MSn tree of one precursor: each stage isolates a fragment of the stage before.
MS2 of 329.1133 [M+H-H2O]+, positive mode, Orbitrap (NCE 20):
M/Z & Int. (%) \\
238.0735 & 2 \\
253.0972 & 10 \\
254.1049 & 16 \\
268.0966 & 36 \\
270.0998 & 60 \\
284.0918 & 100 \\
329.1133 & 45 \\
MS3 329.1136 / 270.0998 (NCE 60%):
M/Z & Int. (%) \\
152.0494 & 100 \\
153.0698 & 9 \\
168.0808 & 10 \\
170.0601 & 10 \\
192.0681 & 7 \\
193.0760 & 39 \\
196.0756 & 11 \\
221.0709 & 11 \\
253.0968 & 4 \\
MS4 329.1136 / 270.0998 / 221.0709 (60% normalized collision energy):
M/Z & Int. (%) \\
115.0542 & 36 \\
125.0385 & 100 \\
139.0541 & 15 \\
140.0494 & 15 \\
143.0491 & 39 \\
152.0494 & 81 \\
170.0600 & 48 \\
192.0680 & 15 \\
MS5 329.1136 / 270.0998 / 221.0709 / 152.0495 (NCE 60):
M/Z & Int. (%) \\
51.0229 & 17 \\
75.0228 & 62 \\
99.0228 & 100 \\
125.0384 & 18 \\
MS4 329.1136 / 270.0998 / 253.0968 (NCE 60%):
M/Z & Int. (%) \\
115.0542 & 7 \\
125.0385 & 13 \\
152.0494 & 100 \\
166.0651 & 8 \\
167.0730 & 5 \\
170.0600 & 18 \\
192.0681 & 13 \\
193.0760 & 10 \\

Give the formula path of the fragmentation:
C17H17N2O5+, minus C2H3O2 gives C15H14N2O3+, minus CH5O2 gives C14H9N2O+
C17H17N2O5+, minus C2H3O2 gives C15H14N2O3+, minus HO gives C15H13N2O2+
Formula	C17H18N2O6
Name	nifedipine
Smiles	O=C(OC)C1=C(C)NC(C)=C(C(=O)OC)C1c1ccccc1[N+](=O)[O-]
